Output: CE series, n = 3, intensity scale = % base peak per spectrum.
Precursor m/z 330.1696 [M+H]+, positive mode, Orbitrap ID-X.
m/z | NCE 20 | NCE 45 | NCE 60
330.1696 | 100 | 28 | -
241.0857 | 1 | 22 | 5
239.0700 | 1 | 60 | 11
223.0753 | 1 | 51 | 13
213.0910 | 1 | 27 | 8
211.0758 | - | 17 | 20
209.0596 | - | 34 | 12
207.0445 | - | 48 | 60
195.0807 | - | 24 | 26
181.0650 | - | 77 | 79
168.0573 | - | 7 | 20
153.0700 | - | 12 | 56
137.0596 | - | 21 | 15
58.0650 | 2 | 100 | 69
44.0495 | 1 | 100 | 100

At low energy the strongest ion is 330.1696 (C19H24NO4+), but at high energy 44.0495 (C2H6N+) outgrows it.
1. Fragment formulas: 241.0857 C15H13O3+; 239.0700 C15H11O3+; 223.0753 C15H11O2+; 213.0910 C14H13O2+; 211.0758 C14H11O2+; 209.0596 C14H9O2+; 195.0807 C14H11O+; 181.0650 C13H9O+
2. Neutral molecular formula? C19H23NO4
3. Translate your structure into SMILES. COC1=CC2C3Cc4ccc(OC)c(O)c4C2(CCN3C)CC1=O
4. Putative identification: Sinomenine
5. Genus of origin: Sinomenium
